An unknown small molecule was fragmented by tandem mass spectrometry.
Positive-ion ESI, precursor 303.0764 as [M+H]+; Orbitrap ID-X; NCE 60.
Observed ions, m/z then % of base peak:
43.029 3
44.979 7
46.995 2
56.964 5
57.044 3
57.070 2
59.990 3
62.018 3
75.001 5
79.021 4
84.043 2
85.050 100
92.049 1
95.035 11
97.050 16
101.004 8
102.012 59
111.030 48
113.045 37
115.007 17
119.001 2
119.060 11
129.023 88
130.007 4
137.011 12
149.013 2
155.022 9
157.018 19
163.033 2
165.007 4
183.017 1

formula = C11H10N8OS
smiles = O=C(CSc1nnnn1-c1ccccc1)Nc1ncn[nH]1
